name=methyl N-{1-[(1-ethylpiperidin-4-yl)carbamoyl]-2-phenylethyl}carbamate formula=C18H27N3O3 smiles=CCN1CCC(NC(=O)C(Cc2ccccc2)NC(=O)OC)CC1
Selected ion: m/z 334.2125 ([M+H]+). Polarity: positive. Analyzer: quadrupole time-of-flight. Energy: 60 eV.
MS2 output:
69.0703 / 37 <C5H9+> | 77.0390 / 73 <C6H5+> |
79.0540 / 28 <C6H7+> | 82.0656 / 74 <C5H8N+> |
84.0810 / 409 <C5H10N+> | 91.0546 / 162 <C7H7+> |
93.0702 / 46 <C7H9+> | 101.0391 / 39 <C8H5+> |
103.0547 / 176 <C8H7+> | 104.0504 / 21 |
105.0701 / 121 <C8H9+> | 110.0969 / 88 <C7H12N+> |
112.1126 / 698 <C7H14N+> | 115.0545 / 79 <C9H7+> |
117.0700 / 55 <C9H9+> | 118.0656 / 355 <C8H8N+> |
119.0733 / 656 <C8H9N+> | 128.0498 / 1000 <C9H6N+> |
134.0966 / 147 <C9H12N+> | 146.0607 / 306 <C9H8NO+>
Collision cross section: 178.8
